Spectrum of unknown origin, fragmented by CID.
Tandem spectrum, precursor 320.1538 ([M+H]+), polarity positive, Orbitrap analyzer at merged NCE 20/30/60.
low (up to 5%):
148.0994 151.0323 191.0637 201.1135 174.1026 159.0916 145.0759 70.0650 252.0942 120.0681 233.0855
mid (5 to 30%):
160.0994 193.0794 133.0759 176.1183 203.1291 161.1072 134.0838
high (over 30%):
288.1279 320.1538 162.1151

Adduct [M+H]+ -> M = 320.1538 - 1.0073 = 319.1465 Da
We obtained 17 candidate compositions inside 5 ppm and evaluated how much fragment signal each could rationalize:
C15H21N5OS -0.5 ppm, 99%
C9H20F3N5O4 -0.7 ppm, 70%
C14H23ClFN3O2 +0.8 ppm, 70%
The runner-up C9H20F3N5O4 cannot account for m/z 176.1183, which C15H21N5OS explains as C10H14N3+.
Best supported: C15H21N5OS, mass error -0.5 ppm, RDBE 8.
Observed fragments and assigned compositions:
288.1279 C14H18N5S+, loss of methanol (CH4O)
176.1183 C10H14N3+, loss of C5H8N2OS
174.1026 C10H12N3+, loss of C5H10N2OS
162.1151 C10H14N2+, loss of C5H8N3OS
161.1072 C10H13N2+, loss of C5H9N3OS
160.0994 C10H12N2+, loss of C5H10N3OS
148.0994 C9H12N2+, loss of C6H10N3OS
134.0838 C8H10N2+, loss of C7H12N3OS
133.0759 C8H9N2+, loss of C7H13N3OS
Proposed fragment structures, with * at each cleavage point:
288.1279 *C(C)c1nsc(NCc2ccnc(N3CCCC3)c2)n1
176.1183 *NCc1ccnc(N2CCCC2)c1
174.1026 *NCc1ccnc(N2CCCC2)c1
162.1151 *Cc1ccnc(N2CCCC2)c1
It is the C15H21N5OS compound drawn as COC(C)c1nsc(NCc2ccnc(N3CCCC3)c2)n1.
